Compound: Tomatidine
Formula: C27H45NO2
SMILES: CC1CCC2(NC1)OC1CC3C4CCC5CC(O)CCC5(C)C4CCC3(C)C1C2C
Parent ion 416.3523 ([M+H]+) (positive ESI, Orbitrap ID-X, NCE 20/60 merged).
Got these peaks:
161.133:100[C12H17+] 416.353:69[C27H46NO2+] 70.065:30[C4H8N+] 147.117:21[C11H15+] 119.085:21[C9H11+] 255.211:15[C19H27+] 159.117:14[C12H15+] 107.086:14[C8H11+]
